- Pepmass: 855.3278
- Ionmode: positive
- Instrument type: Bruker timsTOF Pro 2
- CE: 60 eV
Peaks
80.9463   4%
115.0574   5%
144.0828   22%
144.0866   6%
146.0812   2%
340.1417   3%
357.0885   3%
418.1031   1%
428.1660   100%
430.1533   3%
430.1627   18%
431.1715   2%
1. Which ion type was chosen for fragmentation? [2M+H]+
2. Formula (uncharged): C19H29N3O4S2
3. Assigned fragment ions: 428.1660 C19H30N3O4S2+; 144.0828 C7H14NS+; 115.0574 C6H11S+
4. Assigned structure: Cc1ccc(NC(=O)CN2CCSCCC2C)cc1S(=O)(=O)N1CCOCC1
